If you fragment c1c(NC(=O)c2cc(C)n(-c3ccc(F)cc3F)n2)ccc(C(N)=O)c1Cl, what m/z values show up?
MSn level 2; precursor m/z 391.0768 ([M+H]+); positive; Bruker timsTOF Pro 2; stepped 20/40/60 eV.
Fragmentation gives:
abundant (>30%): m/z 221.053
less abundant (5-30%): m/z 152.031, 154.006 [C7H5ClNO+], 178.034 [C9H4F2N2+], 391.077 [C18H14ClF2N4O2+]
low abundance (<5%): m/z 166.047, 173.051 [C10H6FN2+], 239.063
